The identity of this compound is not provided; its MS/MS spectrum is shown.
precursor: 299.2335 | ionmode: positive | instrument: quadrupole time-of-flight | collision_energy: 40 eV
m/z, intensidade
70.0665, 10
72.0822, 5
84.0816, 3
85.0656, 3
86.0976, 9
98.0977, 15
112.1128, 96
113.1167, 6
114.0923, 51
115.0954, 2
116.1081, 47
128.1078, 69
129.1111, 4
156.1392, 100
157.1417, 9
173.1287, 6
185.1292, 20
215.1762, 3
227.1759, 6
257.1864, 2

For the [M+H]+ case the neutral comes to 299.2335 - 1.0073 = 298.2262 Da.
At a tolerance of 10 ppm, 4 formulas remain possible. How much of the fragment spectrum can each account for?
C16H30N2O3 +1.9 ppm, 95%
C14H27FN6 -6.4 ppm, 66%
C9H27FN8O2 +7.1 ppm, 15%
C16H30F4 -7.2 ppm, 0%
Peak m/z 114.0923 is consistent with C6H12NO+, a subformula of C16H30N2O3 but not of C14H27FN6.
Top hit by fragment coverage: C16H30N2O3 [+1.9 ppm, RDBE 3]
What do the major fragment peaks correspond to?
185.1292 C9H17N2O2+, loss of C7H14O
156.1392 C9H18NO+, loss of C7H13NO2
128.1078 C7H14NO+, loss of C9H17NO2
116.1081 C6H14NO+, loss of C10H17NO2
114.0923 C6H12NO+, loss of C10H19NO2
112.1128 C7H14N+, loss of C9H17NO3
98.0977 C6H12N+, loss of C10H19NO3
86.0976 C5H12N+, loss of C11H19NO3
70.0665 C4H8N+, loss of C12H23NO3
We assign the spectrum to 1-(2,6-dimethylmorpholin-4-yl)-2-[(oxan-4-yl)(propan-2-yl)amino]ethan-1-one, formula C16H30N2O3, SMILES CC1CN(C(=O)CN(C(C)C)C2CCOCC2)CC(C)O1.
